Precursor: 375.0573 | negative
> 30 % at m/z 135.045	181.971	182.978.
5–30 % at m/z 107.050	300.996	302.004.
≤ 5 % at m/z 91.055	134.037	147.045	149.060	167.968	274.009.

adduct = [M-H]-
candidate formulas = C18H17ClN2O3S (-0.7 ppm), C14H15F2N2O6P (+2.7 ppm), C19H9F5N2O (+2.9 ppm), C9H17ClF4N2O7 (-3.9 ppm); 89 CHNOPSFCl formulas within 5 ppm
formula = C18H17ClN2O3S
precursor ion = C18H16ClN2O3S-
fragments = 182.978 C7H4ClN2S-, 181.971 C7H3ClN2S-, 135.045 C8H7O2-
class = Benzene and substituted derivatives / Methoxybenzenes
smiles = COc1ccc(CCC(=O)Nc2nc3ccc(Cl)cc3s2)cc1OC
instrument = Orbitrap ID-X
collision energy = NCE 60
